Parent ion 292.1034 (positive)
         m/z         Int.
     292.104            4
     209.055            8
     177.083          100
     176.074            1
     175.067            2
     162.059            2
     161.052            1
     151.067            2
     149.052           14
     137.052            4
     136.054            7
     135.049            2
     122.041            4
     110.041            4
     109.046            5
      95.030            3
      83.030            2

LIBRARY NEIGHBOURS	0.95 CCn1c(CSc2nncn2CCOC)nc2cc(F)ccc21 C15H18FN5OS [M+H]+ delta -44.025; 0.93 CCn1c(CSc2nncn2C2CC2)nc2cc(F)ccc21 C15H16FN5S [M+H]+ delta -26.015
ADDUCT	[M+H]+
CANDIDATE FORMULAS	C9H17ClF3N3O2 (-0.1 ppm), C12H21NO3S2 (-0.6 ppm), C13H14FN5S (+2.5 ppm), C6H19Cl2N7O2 (-5.5 ppm), C9H20ClF2N3OS (-7.7 ppm); 31 CHNOPSFCl formulas within 10 ppm
FORMULA	C13H14FN5S
FRAGMENTS	209.055 C10H10FN2S+; 177.083 C10H10FN2+; 149.052 C8H6FN2+; 137.052 C7H6FN2+; 109.046 C7H6F+
DIAGNOSTIC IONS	109.046 = fluorobenzyl
SMILES	c1cc(F)cc2nc(CSc3nncn3C)n(CC)c12
INSTRUMENT	Bruker timsTOF Pro 2
COLLISION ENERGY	stepped 20/40/60 eV
CCS	162.2
